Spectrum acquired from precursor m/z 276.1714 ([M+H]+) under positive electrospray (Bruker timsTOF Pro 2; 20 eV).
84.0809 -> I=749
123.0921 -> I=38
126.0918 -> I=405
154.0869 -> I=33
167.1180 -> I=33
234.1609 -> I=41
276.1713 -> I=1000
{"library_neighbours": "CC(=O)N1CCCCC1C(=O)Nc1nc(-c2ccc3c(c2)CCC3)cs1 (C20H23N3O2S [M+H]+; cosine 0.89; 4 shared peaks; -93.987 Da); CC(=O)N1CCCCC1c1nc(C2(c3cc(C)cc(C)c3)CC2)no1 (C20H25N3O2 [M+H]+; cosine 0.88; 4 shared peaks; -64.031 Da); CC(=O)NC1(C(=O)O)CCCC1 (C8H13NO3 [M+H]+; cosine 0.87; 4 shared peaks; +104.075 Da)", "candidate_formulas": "C8H21N9S (+0.2 ppm), C15H21N3O2 (+2.7 ppm), C12H25N3O2S (-9.5 ppm); 9 CHNOPSFCl formulas within 10 ppm", "formula": "C15H21N3O2", "fragments": "234.1609 C13H20N3O+, 167.1180 C9H15N2O+, 154.0869 C8H12NO2+, 126.0918 C7H12NO+, 123.0921 C7H11N2+, 84.0809 C5H10N+", "rdbe": "7", "smiles": "CN(C(=O)C1(C)CCN(C(C)=O)C1)c1ccc(C)cn1"}
